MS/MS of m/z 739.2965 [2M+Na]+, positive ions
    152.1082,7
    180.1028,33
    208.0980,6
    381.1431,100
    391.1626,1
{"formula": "C19H22N2O5", "fragments": "381.1431 C19H22N2NaO5+; 208.0980 C11H14NO3+; 180.1028 C10H14NO2+; 152.1082 C9H14NO+", "smiles": "c1cc(C(=O)OC)ccc1NC(=O)CN1C(=O)CC2(CCCCC2)C1=O", "instrument": "Bruker timsTOF Pro 2", "collision_energy": "60 eV", "ccs": "268.4"}
